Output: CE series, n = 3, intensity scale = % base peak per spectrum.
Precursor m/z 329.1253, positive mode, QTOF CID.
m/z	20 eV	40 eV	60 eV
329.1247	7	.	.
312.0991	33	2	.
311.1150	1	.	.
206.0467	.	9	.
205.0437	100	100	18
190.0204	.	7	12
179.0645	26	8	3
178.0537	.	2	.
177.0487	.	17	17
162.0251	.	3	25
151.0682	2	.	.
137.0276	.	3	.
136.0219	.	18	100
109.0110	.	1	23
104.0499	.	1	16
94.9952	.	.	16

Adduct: [M+H]+
Fragments: 312.0991 C14H16F2N3OS+, 205.0437 C10H9N2OS+, 162.0251 C8H6N2S+
Formula: C14H18F2N4OS
Smiles: Cc1nc(-c2cc(C(=O)NC(CCN)C(F)F)n(C)c2)cs1
